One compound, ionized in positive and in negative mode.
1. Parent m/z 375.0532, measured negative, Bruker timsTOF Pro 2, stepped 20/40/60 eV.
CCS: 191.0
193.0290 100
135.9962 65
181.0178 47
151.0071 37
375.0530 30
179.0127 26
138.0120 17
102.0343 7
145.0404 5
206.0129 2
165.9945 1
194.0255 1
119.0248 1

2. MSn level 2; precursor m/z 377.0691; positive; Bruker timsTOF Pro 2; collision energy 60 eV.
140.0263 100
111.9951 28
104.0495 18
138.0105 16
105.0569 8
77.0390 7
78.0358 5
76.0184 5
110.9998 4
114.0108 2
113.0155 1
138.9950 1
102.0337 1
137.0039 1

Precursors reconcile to 376.0605 from 375.0532 as [M-H]-, 376.0618 from 377.0691 as [M+H]+.
formula: C16H14Cl2N6O
fragments: from the [M+H]+ precursor, 140.0263 C7H7ClN+; 138.0105 C7H5ClN+; 111.9951 C5H3ClN+; 105.0569 C7H7N+; 104.0495 C7H6N+
smiles: CC(NC(=O)Cn1nnc(-c2ccc(Cl)cc2)n1)c1ccc(Cl)cn1
name: 2-[5-(4-chlorophenyl)-2H-1,2,3,4-tetrazol-2-yl]-N-[(1S)-1-(5-chloropyridin-2-yl)ethyl]acetamide
